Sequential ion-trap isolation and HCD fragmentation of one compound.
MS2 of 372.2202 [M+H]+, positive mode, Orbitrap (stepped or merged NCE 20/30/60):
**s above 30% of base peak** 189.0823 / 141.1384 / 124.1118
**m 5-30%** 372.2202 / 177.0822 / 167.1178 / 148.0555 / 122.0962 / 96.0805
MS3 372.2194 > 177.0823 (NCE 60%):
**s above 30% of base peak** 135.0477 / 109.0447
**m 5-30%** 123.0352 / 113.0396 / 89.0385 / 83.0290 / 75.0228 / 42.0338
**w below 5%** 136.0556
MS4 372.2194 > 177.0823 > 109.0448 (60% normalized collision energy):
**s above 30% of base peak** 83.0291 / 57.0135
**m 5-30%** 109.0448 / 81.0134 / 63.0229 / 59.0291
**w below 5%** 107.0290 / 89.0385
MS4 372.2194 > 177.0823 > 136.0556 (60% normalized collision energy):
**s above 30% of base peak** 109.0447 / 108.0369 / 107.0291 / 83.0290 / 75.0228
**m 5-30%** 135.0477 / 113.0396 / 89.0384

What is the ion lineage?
C20H27FN5O+ -(C10H17N3O)-> C10H10FN2+ -(C2H3N)-> C8H7FN+
FORMULA	C20H26FN5O
SMILES	Cc1nn(-c2ccc(F)cc2)cc1CNC(=O)NC1CCN2CCCCC12
